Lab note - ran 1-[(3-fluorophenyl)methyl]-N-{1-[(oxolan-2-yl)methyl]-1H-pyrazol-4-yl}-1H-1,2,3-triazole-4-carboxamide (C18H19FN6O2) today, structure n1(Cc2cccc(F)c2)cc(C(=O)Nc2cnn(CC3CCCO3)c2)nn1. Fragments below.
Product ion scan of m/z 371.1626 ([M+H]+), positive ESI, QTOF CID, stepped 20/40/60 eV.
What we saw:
371.163 100 <C18H20FN6O2+> | 178.098 31 | 109.046 22 <C7H6F+> | 343.158 14
315.163 11 | 138.072 7 | 168.114 4 | 94.041 4
163.063 4 | 273.116 4 | 176.051 4 | 121.046 3
194.094 3 <C9H12N3O2+> | 85.065 2 <C5H9O+> | 259.124 2 | 148.057 2
Ion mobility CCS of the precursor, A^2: 199.9
